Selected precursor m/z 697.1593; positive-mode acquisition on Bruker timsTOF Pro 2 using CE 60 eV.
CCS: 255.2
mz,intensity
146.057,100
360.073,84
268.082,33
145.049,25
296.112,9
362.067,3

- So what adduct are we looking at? [2M+Na]+
- Neutral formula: C13H15N5O4S
- Annotate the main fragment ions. 146.057 C7H9NNaO+; 145.049 C5H6N4Na+
- Structure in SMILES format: Cc1cc([N+](=O)[O-])c(S(=O)(=O)N2CCCn3ncnc32)cc1C
